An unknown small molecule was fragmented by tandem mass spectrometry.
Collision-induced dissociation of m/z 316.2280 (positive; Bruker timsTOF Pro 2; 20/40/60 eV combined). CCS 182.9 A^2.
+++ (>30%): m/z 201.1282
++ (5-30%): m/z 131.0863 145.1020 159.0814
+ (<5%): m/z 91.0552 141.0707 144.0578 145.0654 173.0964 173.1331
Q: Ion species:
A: [M+H]+
Q: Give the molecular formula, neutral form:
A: C20H29NO2
Q: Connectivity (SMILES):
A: c1c2c(cc3c1OCCCC3NC1CCC(O)CC1)CCCC2
